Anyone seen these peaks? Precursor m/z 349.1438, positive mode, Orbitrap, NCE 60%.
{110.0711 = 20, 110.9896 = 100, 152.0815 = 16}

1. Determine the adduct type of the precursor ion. [M+H]+
2. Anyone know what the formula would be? C15H20N6O2S
3. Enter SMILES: C1COCCN1c1nc(CNC(=O)c2ccsc2)nc(N(C)C)n1
